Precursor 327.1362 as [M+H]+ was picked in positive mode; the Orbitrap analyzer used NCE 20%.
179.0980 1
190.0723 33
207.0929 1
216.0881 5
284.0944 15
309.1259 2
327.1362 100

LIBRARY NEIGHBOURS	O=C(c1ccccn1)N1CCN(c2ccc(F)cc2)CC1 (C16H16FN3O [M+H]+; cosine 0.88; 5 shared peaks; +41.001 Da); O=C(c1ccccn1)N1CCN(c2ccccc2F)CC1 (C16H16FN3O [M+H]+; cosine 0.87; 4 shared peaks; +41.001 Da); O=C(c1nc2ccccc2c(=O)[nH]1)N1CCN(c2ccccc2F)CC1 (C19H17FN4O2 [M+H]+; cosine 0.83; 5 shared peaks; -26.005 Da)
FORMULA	C16H15FN6O
SMILES	N1(C(=O)c2nc3ncccn3n2)CCN(c2ccc(F)cc2)CC1
